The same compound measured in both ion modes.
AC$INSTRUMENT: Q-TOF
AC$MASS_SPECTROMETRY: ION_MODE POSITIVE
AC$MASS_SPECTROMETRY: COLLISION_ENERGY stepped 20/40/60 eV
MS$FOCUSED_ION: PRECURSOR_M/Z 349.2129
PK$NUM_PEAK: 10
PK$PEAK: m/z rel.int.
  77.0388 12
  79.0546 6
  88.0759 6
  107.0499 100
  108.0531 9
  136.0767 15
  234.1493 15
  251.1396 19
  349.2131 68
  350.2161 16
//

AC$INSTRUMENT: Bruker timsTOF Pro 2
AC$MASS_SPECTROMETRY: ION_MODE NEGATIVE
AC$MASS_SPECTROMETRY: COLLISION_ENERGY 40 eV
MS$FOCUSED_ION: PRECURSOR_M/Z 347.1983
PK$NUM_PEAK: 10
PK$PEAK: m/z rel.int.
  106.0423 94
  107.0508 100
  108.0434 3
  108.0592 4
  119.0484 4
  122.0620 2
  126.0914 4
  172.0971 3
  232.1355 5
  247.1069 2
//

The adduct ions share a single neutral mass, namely 348.2056 from 349.2129 as [M+H]+, 348.2056 from 347.1983 as [M-H]-.
- Based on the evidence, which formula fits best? C19H28N2O4
- Major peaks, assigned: from the [M+H]+ precursor, 251.1396 C13H19N2O3+, 234.1493 C14H20NO2+, 136.0767 C8H10NO+, 107.0499 C7H7O+, 77.0388 C6H5+
- Output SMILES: O=C(CN(Cc1cccc(O)c1)C1CCC(O)CC1)N1CCOCC1
